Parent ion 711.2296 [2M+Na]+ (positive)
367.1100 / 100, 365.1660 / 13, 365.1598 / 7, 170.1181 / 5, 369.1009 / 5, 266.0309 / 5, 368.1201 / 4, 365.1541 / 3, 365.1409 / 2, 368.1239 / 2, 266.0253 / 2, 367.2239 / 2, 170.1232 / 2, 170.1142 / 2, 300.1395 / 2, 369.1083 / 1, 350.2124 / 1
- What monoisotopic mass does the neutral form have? 344.1206
- What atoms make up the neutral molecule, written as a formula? C15H21FN2O4S
- Molecular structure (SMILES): CC1CN(C(=O)CCCNS(=O)(=O)c2ccc(F)cc2)CCO1
- Instrument: Bruker timsTOF Pro 2
- CE: 60 eV
- Collision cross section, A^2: 262.0
